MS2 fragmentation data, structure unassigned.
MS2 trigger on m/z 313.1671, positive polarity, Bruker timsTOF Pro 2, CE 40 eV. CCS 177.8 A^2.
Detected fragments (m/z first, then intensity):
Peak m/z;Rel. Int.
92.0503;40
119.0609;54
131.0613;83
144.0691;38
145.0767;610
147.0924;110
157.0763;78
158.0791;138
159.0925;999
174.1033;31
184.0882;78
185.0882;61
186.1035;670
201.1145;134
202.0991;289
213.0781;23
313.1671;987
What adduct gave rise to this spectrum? [M+H]+. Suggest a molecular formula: C17H20N4O2. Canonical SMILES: CCc1nc2ccccc2n1Cc1noc(C2CCOCC2)n1.
